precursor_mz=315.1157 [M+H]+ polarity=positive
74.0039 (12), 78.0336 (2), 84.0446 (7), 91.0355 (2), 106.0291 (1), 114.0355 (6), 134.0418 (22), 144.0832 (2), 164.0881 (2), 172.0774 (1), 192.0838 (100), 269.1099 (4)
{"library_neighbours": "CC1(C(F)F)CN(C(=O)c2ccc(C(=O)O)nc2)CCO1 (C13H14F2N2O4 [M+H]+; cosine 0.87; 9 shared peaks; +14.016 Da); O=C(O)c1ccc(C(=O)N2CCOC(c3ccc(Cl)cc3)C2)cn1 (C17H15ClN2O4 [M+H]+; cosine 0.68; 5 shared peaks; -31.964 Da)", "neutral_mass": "314.1078", "formula": "C14H16F2N2O4", "fragments": "192.0838 C8H12F2NO2+, 134.0418 C5H6F2NO+, 84.0446 C4H6NO+", "smiles": "CC1CN(C(=O)c2ccc(C(=O)O)nc2)CC(C)(C(F)F)O1", "instrument": "Bruker timsTOF Pro 2", "collision_energy": "40 eV", "ccs": "170.3"}
